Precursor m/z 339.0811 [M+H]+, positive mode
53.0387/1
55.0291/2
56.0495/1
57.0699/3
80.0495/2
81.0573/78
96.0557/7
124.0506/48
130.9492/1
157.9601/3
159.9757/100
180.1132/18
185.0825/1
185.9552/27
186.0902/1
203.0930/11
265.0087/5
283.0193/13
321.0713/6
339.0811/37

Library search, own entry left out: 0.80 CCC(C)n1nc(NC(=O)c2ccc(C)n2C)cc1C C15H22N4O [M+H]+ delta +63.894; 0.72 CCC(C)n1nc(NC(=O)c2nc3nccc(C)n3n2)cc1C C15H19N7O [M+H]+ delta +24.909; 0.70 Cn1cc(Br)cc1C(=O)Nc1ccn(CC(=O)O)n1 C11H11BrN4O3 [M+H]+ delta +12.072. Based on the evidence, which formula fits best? C14H19BrN4O. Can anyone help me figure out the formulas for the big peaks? 159.9757 C5H7BrN+, 124.0506 C5H6N3O+, 81.0573 C5H7N+. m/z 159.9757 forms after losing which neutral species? C9H13N3O. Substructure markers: 57.0699 = butyl cation. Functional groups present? amide, pyrazole, aryl bromide. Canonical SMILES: CCC(C)n1nc(NC(=O)c2cc(Br)cn2C)cc1C. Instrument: Orbitrap ID-X. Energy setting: NCE 20/30/60 merged.
